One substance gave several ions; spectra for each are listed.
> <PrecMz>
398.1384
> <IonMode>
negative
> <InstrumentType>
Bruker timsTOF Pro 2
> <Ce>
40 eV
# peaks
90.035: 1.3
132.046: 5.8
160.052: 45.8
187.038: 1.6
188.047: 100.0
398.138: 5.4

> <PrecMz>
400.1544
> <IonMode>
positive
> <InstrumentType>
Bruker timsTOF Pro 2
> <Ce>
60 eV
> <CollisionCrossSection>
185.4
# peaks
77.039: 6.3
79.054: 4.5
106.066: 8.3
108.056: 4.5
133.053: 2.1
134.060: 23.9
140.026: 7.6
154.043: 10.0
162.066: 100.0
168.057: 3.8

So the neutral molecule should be 399.1457 from 398.1384 as [M-H]-, 399.1471 from 400.1544 as [M+H]+.
1. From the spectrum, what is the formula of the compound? C20H22ClN5O2
2. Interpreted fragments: from the [M+H]+ precursor, 162.066 C8H8N3O+, 154.043 C8H9ClN+, 140.026 C7H7ClN+, 106.066 C7H8N+, 77.039 C6H5+
3. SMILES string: Cc1[nH]c2ccnn2c(=O)c1CC(=O)N1CCCN(c2ccccc2Cl)CC1
